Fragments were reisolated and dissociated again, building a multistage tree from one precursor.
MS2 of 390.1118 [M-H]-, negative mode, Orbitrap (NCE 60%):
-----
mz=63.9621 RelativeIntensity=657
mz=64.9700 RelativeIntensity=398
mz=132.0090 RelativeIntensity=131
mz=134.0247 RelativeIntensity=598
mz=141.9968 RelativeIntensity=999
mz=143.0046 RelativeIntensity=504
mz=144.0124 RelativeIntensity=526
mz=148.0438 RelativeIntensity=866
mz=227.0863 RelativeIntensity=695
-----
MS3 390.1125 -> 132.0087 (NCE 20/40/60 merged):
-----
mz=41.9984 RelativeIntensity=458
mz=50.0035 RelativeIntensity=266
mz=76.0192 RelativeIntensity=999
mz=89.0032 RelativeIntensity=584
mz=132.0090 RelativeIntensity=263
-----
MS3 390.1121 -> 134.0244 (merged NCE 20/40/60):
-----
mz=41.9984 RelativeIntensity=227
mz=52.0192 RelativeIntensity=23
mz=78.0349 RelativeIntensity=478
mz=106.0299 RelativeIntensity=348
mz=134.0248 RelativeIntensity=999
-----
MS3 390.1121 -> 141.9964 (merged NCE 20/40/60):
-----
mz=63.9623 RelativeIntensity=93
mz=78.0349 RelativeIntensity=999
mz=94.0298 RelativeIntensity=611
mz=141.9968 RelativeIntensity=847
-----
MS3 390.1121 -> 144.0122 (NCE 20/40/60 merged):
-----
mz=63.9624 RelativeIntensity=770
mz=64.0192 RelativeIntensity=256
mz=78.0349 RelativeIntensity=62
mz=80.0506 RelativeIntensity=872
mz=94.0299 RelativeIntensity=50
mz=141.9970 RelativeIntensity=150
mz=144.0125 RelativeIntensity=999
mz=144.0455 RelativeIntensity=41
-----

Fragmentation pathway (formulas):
C18H20N3O5S- -(C11H18N2O3S)-> C7H2NO2-
C18H20N3O5S- -(C11H16N2O3S)-> C7H4NO2-
C18H20N3O5S- -(C13H16N2O3)-> C5H4NO2S-
C18H20N3O5S- -(C13H14N2O3)-> C5H6NO2S-
Which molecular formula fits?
C18H21N3O5S
Q: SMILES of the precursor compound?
Cn1cc(S(=O)(=O)N2CCCCC2)cc1C(=O)Nc1ccc2c(c1)OCO2
